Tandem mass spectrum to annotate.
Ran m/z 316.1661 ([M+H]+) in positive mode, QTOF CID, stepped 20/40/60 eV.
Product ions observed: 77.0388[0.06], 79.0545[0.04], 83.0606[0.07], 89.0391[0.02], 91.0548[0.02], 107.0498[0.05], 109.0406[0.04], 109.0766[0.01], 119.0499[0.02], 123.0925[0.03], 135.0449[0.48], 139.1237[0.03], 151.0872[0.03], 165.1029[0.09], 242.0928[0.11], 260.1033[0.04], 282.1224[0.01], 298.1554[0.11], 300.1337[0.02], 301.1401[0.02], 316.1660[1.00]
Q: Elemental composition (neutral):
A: C17H21N3O3
Q: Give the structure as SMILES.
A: Cn1nc(C(C)(C)C)cc1C(=O)NCc1cccc(C(=O)O)c1
